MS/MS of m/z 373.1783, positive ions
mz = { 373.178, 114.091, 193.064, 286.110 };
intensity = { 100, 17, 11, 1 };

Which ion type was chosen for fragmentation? [M+H]+
Possible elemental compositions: C12H29ClN6O3S (0.0 ppm), C17H28N2O5S (-2.3 ppm), C13H22ClFN10 (+2.4 ppm), C13H24F4N6S (-2.4 ppm), C13H30ClN4O4P (+4.6 ppm); 42 CHNOPSFCl formulas within 5 ppm
Provide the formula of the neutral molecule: C17H28N2O5S
Looking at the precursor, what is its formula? C17H29N2O5S+
Peak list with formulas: 193.064 C6H13N2O3S+; 114.091 C6H12NO+
Best-matching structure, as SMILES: CCOc1cc(S(=O)(=O)NCCN2CCOCC2)c(OCC)cc1C
Instrument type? Orbitrap ID-X
Which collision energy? 20% (normalized)
